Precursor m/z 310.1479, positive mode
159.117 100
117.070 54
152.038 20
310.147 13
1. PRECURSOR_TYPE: [M+H]+
2. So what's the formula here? C16H23NO3S
3. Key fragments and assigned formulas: 159.117 C12H15+; 152.038 C4H10NO3S+; 117.070 C9H9+
4. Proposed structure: CCS(=O)(=O)CC(=O)NCC1(C)CCCc2ccccc21
5. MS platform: Bruker timsTOF Pro 2
6. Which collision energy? 20 eV
7. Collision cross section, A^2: 170.0
